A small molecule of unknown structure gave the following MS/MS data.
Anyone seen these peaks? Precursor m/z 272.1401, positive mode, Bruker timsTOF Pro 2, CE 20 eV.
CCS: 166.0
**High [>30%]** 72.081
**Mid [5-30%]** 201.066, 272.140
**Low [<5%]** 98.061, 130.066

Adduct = [M+H]+
Formula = C15H17N3O2
Smiles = c1(=O)cc(CNC(=O)N(C)C2CC2)c2ccccc2[nH]1
